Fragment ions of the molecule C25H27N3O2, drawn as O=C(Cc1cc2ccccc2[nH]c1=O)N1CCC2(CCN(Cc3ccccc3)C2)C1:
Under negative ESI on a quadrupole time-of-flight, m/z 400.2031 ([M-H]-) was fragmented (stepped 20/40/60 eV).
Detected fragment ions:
mass: 156.046, 184.041, 345.128, 400.203
Abundance: 64, 999, 29, 602
assignment: C10H6NO-, C11H6NO2-, -, C25H26N3O2-
